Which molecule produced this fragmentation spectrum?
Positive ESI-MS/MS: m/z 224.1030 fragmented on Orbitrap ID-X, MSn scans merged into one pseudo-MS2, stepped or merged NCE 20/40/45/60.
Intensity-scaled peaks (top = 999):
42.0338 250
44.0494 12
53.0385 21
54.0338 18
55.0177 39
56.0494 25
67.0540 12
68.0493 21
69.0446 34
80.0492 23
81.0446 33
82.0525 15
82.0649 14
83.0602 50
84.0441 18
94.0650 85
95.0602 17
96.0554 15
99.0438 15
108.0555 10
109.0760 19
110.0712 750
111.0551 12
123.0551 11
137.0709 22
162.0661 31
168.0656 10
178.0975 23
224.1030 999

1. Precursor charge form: [M+H]+
2. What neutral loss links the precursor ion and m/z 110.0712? C5H6O3
3. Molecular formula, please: C10H13N3O3
4. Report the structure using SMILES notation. C(=O)(O)C1CCC(=O)N(c2cnn(C)c2)C1
